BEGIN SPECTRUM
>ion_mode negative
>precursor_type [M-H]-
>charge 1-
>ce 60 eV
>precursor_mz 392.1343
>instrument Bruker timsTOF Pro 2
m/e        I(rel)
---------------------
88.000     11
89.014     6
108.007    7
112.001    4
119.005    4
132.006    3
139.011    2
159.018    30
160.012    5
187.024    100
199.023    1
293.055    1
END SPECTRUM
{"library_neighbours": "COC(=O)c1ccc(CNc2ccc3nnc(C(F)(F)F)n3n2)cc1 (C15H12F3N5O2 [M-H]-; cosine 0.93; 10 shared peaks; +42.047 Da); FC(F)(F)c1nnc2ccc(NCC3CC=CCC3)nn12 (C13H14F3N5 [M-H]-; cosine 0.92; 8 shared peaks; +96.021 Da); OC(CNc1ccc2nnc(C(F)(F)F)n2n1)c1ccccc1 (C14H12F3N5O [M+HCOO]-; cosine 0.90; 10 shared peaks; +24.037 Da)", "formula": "C18H18F3N5O2", "fragments": "187.024 C6H2F3N4-", "rdbe": "11", "groups": "benzene ring; trifluoromethyl", "smiles": "CC(C)C(Nc1ccc2nnc(C(F)(F)F)n2n1)c1ccc2c(c1)OCCO2"}
